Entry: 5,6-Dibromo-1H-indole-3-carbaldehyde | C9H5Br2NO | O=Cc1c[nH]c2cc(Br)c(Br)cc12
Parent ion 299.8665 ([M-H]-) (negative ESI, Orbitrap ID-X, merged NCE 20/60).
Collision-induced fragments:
78.9182;82 Br-
142.0290;4 C9H4NO-
219.9394;9 C9H3BrNO-
220.9472;5 C9H4BrNO-
299.8663;100 C9H4Br2NO-
